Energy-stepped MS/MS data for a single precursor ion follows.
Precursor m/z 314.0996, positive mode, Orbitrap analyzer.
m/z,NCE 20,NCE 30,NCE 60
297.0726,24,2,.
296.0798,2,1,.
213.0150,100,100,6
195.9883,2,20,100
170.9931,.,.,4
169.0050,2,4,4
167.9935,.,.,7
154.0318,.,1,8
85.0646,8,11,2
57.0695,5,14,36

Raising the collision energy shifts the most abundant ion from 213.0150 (C8H9N2OS2+) to 195.9883 (C8H6NOS2+).
So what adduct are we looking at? [M+H]+. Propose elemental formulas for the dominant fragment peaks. 297.0726 C13H17N2O2S2+, 213.0150 C8H9N2OS2+, 195.9883 C8H6NOS2+, 85.0646 C5H9O+, 57.0695 C4H9+. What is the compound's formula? C13H19N3O2S2. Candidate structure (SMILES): Cc1sc(NC(=S)NC(=O)CC(C)C)c(C(N)=O)c1C.
